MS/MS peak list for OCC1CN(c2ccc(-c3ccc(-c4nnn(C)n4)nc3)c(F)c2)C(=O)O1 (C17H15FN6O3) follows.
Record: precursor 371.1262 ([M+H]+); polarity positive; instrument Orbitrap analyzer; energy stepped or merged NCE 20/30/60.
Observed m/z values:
343.120, 100 / 288.091, 39 / 371.126, 28 C17H16FN6O3+ /
213.082, 26 C13H10FN2+ / 199.067, 18 C12H8FN2+ / 269.120, 15 /
303.078, 14 C16H8FN6+ / 240.093, 8 / 171.048, 7 C11H6FN+ /
242.108, 7 / 200.075, 7 C12H9FN2+ / 314.094, 7 /
172.056, 7 C11H7FN+ / 316.109, 6 / 184.056, 5 C12H7FN+ /
201.082, 5 C12H10FN2+ / 225.082, 5 C14H10FN2+ / 226.078, 5 /
186.072, 4 / 187.067, 4 C11H8FN2+
